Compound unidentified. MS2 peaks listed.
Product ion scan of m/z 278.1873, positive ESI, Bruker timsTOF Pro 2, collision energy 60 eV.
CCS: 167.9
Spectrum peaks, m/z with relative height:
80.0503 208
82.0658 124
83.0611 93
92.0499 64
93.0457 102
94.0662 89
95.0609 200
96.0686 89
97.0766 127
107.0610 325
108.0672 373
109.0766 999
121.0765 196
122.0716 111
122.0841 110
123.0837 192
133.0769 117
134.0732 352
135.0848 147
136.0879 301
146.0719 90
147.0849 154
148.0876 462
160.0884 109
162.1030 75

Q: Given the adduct [M+H]+, what is the neutral mass? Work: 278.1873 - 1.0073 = 277.1800 Da.
Within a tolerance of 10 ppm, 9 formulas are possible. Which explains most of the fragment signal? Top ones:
C8H23N9S +1.1 ppm, 43%
C15H23N3O2 +3.6 ppm, 83%
C8H20FN9O +9.2 ppm, 49%
C10H21F2N7 -9.5 ppm, 42%
On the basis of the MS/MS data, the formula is C15H23N3O2 (+3.6 ppm; 6 rings and double bonds).
Observed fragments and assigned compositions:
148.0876 C8H10N3+, loss of C7H14O2
136.0879 C7H10N3+, loss of C8H14O2
134.0732 C7H8N3+, loss of C8H16O2
121.0765 C7H9N2+, loss of C8H15NO2
109.0766 C6H9N2+, loss of C9H15NO2
108.0672 C6H8N2+, loss of C9H16NO2
107.0610 C6H7N2+, loss of C9H17NO2
95.0609 C5H7N2+, loss of C10H17NO2
80.0503 C5H6N+, loss of C10H18N2O2
Answer: C15H23N3O2, c1(C)cnc(C)c(N2CC(C)OC3(CCCOC3)C2)n1
